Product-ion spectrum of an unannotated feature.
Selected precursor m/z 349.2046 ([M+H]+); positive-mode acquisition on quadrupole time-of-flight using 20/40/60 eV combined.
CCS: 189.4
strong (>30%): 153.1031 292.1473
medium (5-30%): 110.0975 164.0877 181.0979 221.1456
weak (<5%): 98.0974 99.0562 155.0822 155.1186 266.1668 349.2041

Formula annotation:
C18H25FN4O2
Identify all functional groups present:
amide; imide; tertiary amine; aniline nitrogen; urea; benzene ring; piperidine
Translate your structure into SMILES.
CC(C(=O)NC(=O)NC1CC1)N1CCC(Nc2ccc(F)cc2)CC1
